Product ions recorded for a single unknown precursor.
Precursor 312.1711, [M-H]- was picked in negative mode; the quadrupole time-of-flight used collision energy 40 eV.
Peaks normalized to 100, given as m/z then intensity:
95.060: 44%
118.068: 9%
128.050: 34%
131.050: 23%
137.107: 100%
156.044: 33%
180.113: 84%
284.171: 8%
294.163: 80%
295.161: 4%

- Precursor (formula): C18H22N3O2-
- formula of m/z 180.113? C9H14N3O-
- Suggest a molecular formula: C18H23N3O2
- Groups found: amide, alcohol, benzene ring, pyrazole
- Proposed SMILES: CCCn1nc(C)c(C(=O)NC2c3ccccc3CC2O)c1C
